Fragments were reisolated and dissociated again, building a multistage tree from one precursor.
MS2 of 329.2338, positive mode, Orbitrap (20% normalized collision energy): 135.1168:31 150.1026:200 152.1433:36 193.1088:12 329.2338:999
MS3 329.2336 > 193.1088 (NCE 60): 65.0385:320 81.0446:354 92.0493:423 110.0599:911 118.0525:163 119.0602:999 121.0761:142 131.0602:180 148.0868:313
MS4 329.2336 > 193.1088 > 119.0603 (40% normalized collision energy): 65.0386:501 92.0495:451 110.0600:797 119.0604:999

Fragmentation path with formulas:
C19H29N4O+ -(C10H16)-> C9H13N4O+ -(C2H6N2O)-> C7H7N2+
Adduct	[M+H]+
Formula	C19H28N4O
Smiles	O=C(CN1CCCC1c1ccn[nH]1)NC1C2CC3CC(C2)CC1C3
